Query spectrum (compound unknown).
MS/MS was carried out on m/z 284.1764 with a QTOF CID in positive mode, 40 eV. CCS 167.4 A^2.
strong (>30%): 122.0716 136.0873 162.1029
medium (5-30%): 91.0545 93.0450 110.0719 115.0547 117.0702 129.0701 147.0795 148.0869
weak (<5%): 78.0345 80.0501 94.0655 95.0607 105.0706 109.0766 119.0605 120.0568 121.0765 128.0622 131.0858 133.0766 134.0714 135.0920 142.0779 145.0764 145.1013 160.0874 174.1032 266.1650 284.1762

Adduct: [M+H]+
Diagnostic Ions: 91.0545 = benzyl/tropylium
Formula: C17H21N3O
Rdbe: 9
Smiles: Cc1ccnc(N2CCC(c3ccccc3)C(CO)C2)n1
